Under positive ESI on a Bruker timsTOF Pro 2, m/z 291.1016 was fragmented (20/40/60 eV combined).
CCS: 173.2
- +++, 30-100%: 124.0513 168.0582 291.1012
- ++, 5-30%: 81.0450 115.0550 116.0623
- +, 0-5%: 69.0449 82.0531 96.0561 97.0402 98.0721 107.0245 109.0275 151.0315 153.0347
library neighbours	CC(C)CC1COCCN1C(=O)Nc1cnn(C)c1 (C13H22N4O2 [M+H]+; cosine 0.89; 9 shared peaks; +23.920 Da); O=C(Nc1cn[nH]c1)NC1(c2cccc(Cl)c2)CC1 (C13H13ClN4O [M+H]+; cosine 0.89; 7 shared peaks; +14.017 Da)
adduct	[M+H]+
candidate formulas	C11H15F5O3 (+0.6 ppm), C9H12F2N6O3 (+1.5 ppm), C14H15ClN4O (+3.0 ppm), C8H17ClF2N4O3 (-4.8 ppm); 46 CHNOPSFCl formulas within 10 ppm
formula	C14H15ClN4O
rdbe	9
smiles	Cn1cc(NC(=O)NC2(c3cccc(Cl)c3)CC2)cn1
name	3-[1-(3-chlorophenyl)cyclopropyl]-1-(1-methyl-1H-pyrazol-4-yl)urea
